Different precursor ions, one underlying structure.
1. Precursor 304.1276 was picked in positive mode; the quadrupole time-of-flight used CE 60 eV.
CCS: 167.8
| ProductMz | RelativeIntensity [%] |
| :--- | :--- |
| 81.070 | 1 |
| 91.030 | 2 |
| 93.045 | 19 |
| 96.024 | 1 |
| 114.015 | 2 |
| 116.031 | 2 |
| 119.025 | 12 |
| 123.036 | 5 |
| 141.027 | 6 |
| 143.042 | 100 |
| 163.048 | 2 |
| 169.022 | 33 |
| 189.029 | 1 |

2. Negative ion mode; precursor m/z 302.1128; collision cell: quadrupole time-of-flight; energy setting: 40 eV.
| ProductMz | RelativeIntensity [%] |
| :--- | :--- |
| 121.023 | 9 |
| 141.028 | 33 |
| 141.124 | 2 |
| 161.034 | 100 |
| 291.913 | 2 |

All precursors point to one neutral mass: 303.1203 from 304.1276 as [M+H]+, 303.1201 from 302.1128 as [M-H]-.
Formula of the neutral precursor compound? C13H16F3N3O2
Fragment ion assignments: from the [M-H]- precursor, 161.034 C6H4F3N2-
SMILES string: O=C(Nc1ccc(C(F)(F)F)nc1)NC1(CO)CCCC1
Exam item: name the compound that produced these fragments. 3-[1-(hydroxymethyl)cyclopentyl]-1-[6-(trifluoromethyl)pyridin-3-yl]urea
